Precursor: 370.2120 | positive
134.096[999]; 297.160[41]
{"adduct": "[M+H]+", "formula": "C21H27N3O3", "smiles": "Cc1occc1C(=O)NC1CCN(C(=O)C(c2ccccc2)N(C)C)CC1", "instrument": "Orbitrap ID-X", "collision_energy": "NCE 30"}
